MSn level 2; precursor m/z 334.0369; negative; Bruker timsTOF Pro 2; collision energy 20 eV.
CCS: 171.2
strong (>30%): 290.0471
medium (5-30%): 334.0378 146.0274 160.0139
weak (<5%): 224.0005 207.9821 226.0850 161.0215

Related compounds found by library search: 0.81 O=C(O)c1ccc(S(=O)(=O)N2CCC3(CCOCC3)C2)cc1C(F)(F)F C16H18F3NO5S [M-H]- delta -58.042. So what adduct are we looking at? [M-H]-. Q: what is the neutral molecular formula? C13H12F3NO4S. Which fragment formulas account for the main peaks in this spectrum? 290.0471 C12H11F3NO2S-, 224.0005 C7H5F3NO2S-, 160.0139 C7H3F3O-. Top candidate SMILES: O=C(O)c1cc(C(F)(F)F)cc(S(=O)(=O)NC2C=CCC2)c1. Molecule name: 3-[(cyclopent-2-en-1-yl)sulfamoyl]-5-(trifluoromethyl)benzoic acid.
